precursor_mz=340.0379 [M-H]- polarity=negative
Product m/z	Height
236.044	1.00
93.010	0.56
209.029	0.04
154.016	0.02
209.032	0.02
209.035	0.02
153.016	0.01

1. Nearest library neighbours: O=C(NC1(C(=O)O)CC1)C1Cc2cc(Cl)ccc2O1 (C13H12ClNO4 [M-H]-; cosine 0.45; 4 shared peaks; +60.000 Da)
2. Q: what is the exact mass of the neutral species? 341.0446
3. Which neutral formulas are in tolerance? C14H10F3N3O2S (+1.7 ppm), C9H17ClN5O3PS (-7.8 ppm), C10H6F3N9S (+9.6 ppm); 105 CHNOPSFCl formulas within 10 ppm
4. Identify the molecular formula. C14H10F3N3O2S
5. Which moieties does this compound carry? amide; thioether; benzene ring; pyrimidine; trifluoromethyl
6. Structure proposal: O=C(Nc1cccc(C(F)(F)F)c1)c1cnc2n(c1=O)CCS2
7. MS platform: Bruker timsTOF Pro 2
8. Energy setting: 40 eV
9. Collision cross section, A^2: 177.6
